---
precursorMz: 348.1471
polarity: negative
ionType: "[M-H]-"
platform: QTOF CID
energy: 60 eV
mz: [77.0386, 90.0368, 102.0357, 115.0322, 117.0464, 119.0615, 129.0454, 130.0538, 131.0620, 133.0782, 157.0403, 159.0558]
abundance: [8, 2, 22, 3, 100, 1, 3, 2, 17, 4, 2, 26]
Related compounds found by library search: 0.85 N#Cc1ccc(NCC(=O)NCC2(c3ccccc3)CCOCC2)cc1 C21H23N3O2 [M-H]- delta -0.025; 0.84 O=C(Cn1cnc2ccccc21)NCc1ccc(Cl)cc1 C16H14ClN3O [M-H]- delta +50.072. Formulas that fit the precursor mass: C19H19N5O2 (+1.4 ppm), C16H20FN5O3 (-1.8 ppm), C13H23F4NO5 (+9.0 ppm); 54 CHNOPSFCl formulas within 10 ppm. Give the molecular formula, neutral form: C19H19N5O2. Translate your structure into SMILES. O=C(Cn1ncc2ccccc21)Nc1cccc(N2CCCNC2=O)c1.
